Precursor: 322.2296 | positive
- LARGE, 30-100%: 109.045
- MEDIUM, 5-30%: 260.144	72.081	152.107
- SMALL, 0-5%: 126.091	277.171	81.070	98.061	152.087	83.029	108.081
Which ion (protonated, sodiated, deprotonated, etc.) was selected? [M+H]+. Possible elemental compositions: C18H28FN3O (+2.1 ppm), C18H31N3S (-4.8 ppm), C21H27N3 (+5.7 ppm), C11H25F2N9 (+6.9 ppm), C15H32FN3OS (-8.4 ppm); 11 CHNOPSFCl formulas within 10 ppm. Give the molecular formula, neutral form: C18H28FN3O. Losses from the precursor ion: C2H7N (dimethylamine or ethylamine) to 277.171. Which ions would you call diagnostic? 109.045 = fluorobenzyl. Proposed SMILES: CN(C)CCN(Cc1ccc(F)cc1)C(=O)C1CCCC(N)C1. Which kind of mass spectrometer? Bruker timsTOF Pro 2. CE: 40 eV. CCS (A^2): 181.8.
